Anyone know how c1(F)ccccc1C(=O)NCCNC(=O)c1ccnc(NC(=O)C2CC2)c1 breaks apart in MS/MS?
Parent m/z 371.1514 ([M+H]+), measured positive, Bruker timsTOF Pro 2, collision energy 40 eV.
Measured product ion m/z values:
93.046 <2> / 95.029 <7> <C6H4F+> / 121.041 <12> / 122.025 <4> / 123.025 <100> <C7H4FO+> / 138.067 <3> / 161.072 <6> / 163.099 <7> / 164.083 <27> / 165.083 <14> <C9H10FN2+> / 166.067 <31> <C9H9FNO+> / 189.067 <17> / 200.051 <3> / 214.098 <5> / 231.125 <2> / 232.110 <5> / 257.073 <3> / 269.073 <3> <C15H10FN2O2+> / 303.126 <15> <C15H16FN4O2+> / 353.142 <2> <C19H18FN4O2+>.
